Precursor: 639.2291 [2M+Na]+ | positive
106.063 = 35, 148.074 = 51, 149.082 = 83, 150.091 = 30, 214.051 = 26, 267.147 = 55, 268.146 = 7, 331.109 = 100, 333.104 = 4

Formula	C15H20N2O3S
Fragments	214.051 C7H13NNaO3S+, 148.074 C7H11NNaO+, 106.063 C5H9NNa+
Smiles	CC(=O)N1CCCC(S(=O)(=O)N2CCc3ccccc32)C1
Instrument	Bruker timsTOF Pro 2
Collision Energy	60 eV
Ccs	239.6
